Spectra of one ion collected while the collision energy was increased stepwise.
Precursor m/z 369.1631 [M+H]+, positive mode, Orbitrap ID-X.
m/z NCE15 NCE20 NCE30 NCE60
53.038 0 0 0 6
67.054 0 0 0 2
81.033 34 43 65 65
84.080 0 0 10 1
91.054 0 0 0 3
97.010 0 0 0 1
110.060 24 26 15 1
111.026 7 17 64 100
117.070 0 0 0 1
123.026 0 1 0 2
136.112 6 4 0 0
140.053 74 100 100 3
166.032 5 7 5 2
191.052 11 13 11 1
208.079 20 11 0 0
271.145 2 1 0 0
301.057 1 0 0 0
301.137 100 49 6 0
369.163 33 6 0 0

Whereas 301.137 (C17H21N2OS+) is the most intense fragment under gentle conditions, 111.026 (C6H7S+) prevails under harsh ones.
Neutral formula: C21H24N2O2S
Predicted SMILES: O=C(NCCCc1ccccc1)N(CCc1cccs1)Cc1ccco1
